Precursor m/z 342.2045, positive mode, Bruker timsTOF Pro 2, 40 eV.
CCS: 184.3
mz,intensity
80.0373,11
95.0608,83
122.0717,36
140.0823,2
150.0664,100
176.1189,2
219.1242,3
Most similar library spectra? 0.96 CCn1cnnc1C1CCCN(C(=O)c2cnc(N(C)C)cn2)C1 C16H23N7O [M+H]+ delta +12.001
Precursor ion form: [M+H]+
Elemental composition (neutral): C17H23N7O
Label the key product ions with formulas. 150.0664 C7H8N3O+; 122.0717 C6H8N3+; 80.0373 C4H4N2+
Please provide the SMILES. CN(C)c1cnc(C(=O)N2CCCC(c3nncn3C3CC3)C2)cn1
